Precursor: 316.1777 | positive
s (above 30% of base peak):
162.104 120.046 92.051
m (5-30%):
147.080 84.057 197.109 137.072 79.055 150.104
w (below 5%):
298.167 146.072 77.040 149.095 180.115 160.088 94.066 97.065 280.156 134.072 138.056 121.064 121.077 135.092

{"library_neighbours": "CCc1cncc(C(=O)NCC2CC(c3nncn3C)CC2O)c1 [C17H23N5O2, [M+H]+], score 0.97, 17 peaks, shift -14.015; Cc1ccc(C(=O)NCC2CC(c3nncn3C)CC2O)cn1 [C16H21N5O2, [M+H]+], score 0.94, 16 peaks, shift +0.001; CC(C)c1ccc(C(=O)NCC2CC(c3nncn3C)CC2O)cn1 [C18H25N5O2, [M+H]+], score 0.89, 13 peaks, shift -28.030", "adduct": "[M+H]+", "candidate_formulas": "C8H23ClFN9O (+1.9 ppm), C16H21N5O2 (+2.9 ppm), C13H25N5O2S (-7.8 ppm); 24 CHNOPSFCl formulas within 10 ppm", "formula": "C16H21N5O2", "smiles": "Cc1cncc(C(=O)NCC2CC(c3nncn3C)CC2O)c1", "instrument": "Bruker timsTOF Pro 2", "collision_energy": "40 eV", "ccs": "178.8"}
